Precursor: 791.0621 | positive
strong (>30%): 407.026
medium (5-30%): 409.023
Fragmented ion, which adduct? [2M+Na]+. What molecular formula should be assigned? C16H17ClN2O3S2. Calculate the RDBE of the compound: 9. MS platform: Bruker timsTOF Pro 2. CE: 20 eV. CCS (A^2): 253.2.
